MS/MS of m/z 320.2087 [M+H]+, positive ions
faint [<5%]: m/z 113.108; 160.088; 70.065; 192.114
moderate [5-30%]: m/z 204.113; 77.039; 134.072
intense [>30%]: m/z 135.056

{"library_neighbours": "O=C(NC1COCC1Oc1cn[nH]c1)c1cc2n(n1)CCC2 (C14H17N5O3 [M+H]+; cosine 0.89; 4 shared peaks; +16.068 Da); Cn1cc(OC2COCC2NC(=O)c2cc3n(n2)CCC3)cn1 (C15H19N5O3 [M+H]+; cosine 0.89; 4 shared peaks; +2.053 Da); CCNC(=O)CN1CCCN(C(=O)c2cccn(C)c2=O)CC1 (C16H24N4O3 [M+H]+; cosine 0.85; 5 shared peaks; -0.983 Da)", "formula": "C16H25N5O2", "fragments": "204.113 C11H14N3O+; 135.056 C7H7N2O+; 134.072 C7H8N3+", "smiles": "CCNC(=O)CN1CCCN(C(=O)c2n[nH]c3c2CCC3)CC1", "name": "2-(4-{1H,4H,5H,6H-cyclopenta[c]pyrazole-3-carbonyl}-1,4-diazepan-1-yl)-N-ethylacetamide", "instrument": "Bruker timsTOF Pro 2", "collision_energy": "60 eV", "ccs": "179.8"}
